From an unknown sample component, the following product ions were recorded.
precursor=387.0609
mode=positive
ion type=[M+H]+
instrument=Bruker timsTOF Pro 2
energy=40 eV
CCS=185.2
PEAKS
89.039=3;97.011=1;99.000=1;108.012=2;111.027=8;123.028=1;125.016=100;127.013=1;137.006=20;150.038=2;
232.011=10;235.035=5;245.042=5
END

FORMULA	C16H19ClN2O3S2
SMILES	CN(Cc1cccc(Cl)c1)C(=O)c1ccc(CCNS(C)(=O)=O)s1
